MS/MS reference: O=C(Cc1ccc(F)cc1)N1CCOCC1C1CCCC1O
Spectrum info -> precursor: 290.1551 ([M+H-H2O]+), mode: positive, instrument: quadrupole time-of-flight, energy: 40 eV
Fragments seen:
72.044	10
83.029	4
86.060	63
109.045	100
154.123	48
180.082	22
CCS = 163.6
